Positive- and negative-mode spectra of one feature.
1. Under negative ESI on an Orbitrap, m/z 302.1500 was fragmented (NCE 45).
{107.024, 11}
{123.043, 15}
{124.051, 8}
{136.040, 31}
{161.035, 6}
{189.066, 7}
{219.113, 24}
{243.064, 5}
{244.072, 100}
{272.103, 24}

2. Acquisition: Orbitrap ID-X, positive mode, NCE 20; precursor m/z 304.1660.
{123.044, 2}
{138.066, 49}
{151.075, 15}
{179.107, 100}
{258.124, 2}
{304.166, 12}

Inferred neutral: 303.1573 from 302.1500 as [M-H]-; 303.1587 from 304.1660 as [M+H]+
- Neutral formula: C16H21N3O3
- For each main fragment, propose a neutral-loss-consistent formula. from the [M+H]+ precursor, 179.107 C11H15O2+, 151.075 C9H11O2+, 138.066 C6H8N3O+
- Top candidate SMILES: c1(CNc2nc(=O)cc(C)[nH]2)ccc(OCC)c(OCC)c1
